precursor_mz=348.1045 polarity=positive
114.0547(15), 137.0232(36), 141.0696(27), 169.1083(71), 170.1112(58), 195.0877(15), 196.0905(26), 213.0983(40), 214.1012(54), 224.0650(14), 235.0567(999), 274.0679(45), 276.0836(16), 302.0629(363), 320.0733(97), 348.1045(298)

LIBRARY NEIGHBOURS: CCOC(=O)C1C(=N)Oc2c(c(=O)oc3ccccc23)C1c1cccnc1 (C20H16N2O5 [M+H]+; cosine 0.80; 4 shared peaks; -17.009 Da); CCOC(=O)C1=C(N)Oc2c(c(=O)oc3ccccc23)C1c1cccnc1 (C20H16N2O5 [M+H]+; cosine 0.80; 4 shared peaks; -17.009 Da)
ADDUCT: [M+H]+
FORMULA: C18H15F2NO4
NEUTRAL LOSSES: C2H4 (ethylene) to 320.0733, C2H6O (ethanol) to 302.0629
CLASS: Neoflavonoids
SMILES: c1cc2c(cc1O)OC(N)=C(C(=O)OCC)C2c1ccc(F)cc1F
INSTRUMENT: Orbitrap ID-X
COLLISION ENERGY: NCE 30%
